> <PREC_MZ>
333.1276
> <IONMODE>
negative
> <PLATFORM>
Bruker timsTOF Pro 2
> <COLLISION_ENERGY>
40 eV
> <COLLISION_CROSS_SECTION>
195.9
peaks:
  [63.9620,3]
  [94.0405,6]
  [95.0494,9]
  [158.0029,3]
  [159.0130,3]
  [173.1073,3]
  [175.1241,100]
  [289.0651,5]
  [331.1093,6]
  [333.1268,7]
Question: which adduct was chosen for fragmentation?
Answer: [M-H]-
Question: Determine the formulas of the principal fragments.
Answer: 289.0651 C14H13N2O3S-, 175.1241 C11H15N2-, 173.1073 C11H13N2-, 159.0130 C6H7O3S-, 95.0494 C6H7O-, 94.0405 C6H6O-, 63.9620 O2S-
Question: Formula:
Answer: C17H22N2O3S
Question: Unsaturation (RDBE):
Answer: 8
Question: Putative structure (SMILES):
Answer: CCCN1Cc2cccc(NS(=O)(=O)c3cc(C)oc3C)c2C1
